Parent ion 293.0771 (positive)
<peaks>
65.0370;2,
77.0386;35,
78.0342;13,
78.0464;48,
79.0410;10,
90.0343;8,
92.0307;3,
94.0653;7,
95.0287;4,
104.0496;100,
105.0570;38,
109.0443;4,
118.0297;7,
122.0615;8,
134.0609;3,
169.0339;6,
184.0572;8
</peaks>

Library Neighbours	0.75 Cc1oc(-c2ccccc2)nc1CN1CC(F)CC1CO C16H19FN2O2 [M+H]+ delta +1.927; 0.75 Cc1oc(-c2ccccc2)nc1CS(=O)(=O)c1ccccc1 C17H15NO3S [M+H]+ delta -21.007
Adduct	[M+H]+
Neutral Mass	292.0693
Candidate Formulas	C11H14F2N2O3S (+1.7 ppm), C8H15F3N2O4S (-2.2 ppm), C10H16ClF3O4 (+3.1 ppm), C8H18F2N2O3S2 (-9.8 ppm), C8H16Cl2F2N4O (+9.9 ppm); 59 CHNOPSFCl formulas within 10 ppm
Formula	C11H14F2N2O3S
Groups	amide; sulfonamide; benzene ring
Smiles	CN(C(=O)C(F)F)c1ccc(S(=O)(=O)N(C)C)cc1
Instrument	Bruker timsTOF Pro 2
Collision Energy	60 eV
Ccs	161.9
